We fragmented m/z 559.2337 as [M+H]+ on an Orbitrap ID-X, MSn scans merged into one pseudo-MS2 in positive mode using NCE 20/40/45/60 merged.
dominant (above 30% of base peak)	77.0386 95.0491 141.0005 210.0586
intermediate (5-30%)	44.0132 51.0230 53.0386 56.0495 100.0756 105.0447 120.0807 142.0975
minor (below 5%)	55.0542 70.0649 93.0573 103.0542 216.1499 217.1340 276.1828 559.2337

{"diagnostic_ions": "120.0807 = phenylalanine immonium, 77.0386 = phenyl", "formula": "C26H34N6O6S", "rdbe": "13", "smiles": "NC(N)=NCCCCC(=O)Nc1ccc(CC(NC(=O)C2CCCN2S(=O)(=O)c2ccccc2)C(=O)O)cc1"}
